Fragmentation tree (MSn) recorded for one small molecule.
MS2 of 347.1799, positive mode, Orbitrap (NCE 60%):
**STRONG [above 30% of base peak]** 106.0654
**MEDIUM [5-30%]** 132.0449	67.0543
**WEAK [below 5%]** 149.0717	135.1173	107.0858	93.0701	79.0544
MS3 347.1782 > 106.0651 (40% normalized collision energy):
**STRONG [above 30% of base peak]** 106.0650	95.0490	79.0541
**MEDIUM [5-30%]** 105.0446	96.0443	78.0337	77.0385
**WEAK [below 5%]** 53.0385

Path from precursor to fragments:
C19H27N2O2S+ -(C12H19NO2S)-> C7H8N+
{"adduct": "[M+H]+", "formula": "C19H26N2O2S", "smiles": "C[S+]([O-])Cc1ccccc1NC(=O)NC1CC2CC1C1CCCC21"}
